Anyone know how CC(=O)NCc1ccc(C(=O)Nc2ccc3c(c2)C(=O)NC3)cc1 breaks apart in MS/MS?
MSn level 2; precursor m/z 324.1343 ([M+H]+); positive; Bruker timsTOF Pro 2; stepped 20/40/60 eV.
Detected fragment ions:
# m/e | Rel. Int. | Ion
89.0391 | 15 | C7H5+
90.0468 | 36 | C7H6+
105.0341 | 2 | C7H5O+
106.0656 | 4 | C7H8N+
118.0419 | 40 | 
119.0497 | 55 | C8H7O+
134.0607 | 7 | C8H8NO+
148.0399 | 3 | C8H6NO2+
176.0708 | 7 | C10H10NO2+
193.0894 | 6 | C14H11N+
194.0972 | 12 | C14H12N+
222.0924 | 5 | C15H12NO+
237.1029 | 11 | C15H13N2O+
265.0983 | 100 | C16H13N2O2+
282.1246 | 64 | C16H16N3O2+
324.1350 | 26 | C18H18N3O3+
CCS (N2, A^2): 172.4
